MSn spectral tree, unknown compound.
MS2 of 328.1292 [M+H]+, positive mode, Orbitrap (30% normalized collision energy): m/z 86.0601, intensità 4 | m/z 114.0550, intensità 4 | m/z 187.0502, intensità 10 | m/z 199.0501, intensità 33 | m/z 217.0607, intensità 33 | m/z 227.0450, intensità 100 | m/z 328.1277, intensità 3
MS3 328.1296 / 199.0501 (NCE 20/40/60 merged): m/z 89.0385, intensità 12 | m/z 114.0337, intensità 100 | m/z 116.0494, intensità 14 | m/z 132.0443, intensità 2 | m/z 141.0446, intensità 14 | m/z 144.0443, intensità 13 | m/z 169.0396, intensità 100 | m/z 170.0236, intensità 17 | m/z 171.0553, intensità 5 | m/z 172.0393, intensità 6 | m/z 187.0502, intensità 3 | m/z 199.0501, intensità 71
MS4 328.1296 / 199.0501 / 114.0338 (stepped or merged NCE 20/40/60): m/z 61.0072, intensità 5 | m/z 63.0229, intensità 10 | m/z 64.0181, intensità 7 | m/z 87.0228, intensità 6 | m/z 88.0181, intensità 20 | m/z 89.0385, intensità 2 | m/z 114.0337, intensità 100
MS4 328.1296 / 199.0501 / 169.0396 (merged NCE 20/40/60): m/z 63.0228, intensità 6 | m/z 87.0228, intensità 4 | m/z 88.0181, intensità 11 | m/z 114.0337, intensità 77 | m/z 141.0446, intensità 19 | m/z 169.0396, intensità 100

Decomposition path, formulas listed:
C17H18N3O4+, minus C6H11NO2 gives C11H7N2O2+, minus CH2O gives C10H5N2O+
{"formula": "C17H17N3O4", "smiles": "O=C(Cn1cnc2c(oc3ccccc32)c1=O)NC1CCOCC1"}
